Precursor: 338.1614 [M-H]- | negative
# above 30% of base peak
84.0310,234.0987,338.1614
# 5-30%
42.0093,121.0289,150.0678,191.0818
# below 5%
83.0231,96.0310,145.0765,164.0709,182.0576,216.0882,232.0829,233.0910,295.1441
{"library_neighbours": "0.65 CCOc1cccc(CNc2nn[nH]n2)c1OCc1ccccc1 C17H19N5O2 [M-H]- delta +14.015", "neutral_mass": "339.1695", "formula": "C18H21N5O2", "rdbe": "11", "smiles": "CCOc1cccc(CNc2nn[nH]n2)c1OCc1ccc(C)cc1", "instrument": "Orbitrap ID-X", "collision_energy": "20% (normalized)"}
